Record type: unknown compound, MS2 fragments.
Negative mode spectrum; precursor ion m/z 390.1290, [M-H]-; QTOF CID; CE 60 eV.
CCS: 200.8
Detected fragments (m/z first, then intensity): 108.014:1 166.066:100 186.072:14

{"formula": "C19H22FN3O3S", "smiles": "CCS(=O)(=O)N1CC(CNC(=O)c2cc(C3CC3)nc3ccc(F)cc23)C1"}
